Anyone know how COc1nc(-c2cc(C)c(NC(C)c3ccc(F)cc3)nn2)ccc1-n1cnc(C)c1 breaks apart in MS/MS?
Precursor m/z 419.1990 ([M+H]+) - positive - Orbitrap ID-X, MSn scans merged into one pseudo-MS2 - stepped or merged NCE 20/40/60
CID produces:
(214.098 100); (226.098 68); (238.085 29); (251.093 47);
(252.101 64); (253.109 91); (267.124 42); (419.199 55)
